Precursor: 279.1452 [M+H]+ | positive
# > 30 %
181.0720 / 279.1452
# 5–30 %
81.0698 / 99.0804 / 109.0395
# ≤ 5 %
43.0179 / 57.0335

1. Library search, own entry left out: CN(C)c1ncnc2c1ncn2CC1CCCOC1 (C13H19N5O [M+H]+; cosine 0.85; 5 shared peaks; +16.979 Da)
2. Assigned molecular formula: C13H18N4O3
3. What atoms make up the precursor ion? C13H19N4O3+
4. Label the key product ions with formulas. 181.0720 C7H9N4O2+, 99.0804 C6H11O+, 81.0698 C6H9+
5. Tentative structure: Cn1c(=O)c2c(ncn2CC2CCCOC2)n(C)c1=O
6. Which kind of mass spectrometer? Orbitrap ID-X
7. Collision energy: NCE 20%
